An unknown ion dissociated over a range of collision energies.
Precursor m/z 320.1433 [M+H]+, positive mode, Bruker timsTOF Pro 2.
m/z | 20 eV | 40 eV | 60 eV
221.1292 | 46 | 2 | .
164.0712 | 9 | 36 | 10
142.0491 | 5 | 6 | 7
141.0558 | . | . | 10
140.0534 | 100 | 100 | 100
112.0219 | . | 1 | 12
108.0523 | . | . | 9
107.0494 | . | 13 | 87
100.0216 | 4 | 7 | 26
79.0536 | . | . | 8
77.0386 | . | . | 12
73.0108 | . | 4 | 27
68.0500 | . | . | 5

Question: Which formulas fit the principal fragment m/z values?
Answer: 221.1292 C12H17N2O2+, 164.0712 C9H10NO2+, 140.0534 C7H10NS+, 107.0494 C7H7O+, 100.0216 C4H6NS+, 77.0386 C6H5+
Question: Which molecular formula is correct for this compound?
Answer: C16H21N3O2S
Question: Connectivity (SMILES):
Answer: c1sc(C(C)(C)NCc2cccc(OCC(N)=O)c2)nc1C
